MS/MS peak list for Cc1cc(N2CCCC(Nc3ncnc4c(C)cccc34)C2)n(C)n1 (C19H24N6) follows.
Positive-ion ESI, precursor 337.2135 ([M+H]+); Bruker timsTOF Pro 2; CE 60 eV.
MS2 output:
STRONG (30-100%): m/z 83.0606; 109.0765; 110.0721; 122.0717; 124.0871; 178.1344; 184.0877
MEDIUM (5-30%): m/z 81.0449; 95.0606; 107.0482; 119.0609; 134.0971; 143.0606; 148.0881; 150.1030; 160.0873; 162.1031; 163.1103; 226.1345
CCS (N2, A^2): 182.3
